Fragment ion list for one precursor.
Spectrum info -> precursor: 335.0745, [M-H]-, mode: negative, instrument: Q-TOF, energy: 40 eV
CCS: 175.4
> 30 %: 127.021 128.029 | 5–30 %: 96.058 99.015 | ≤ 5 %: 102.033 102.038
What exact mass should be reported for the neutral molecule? 336.0812. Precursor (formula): C15H16ClN4OS-. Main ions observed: 128.029 C4H6N3S-, 99.015 C4H5NS-, 96.058 C4H6N3-. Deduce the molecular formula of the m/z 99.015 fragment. C4H5NS-. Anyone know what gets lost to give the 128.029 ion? C11H10ClNO. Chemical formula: C15H17ClN4OS. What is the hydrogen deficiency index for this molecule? 9. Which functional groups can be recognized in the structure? lactam; thioether; benzene ring; aryl chloride. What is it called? 1-(2-chlorophenyl)-3-[(5-ethyl-4H-1,2,4-triazol-3-yl)sulfanyl]piperidin-2-one. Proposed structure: CCc1nnc(SC2CCCN(c3ccccc3Cl)C2=O)[nH]1.
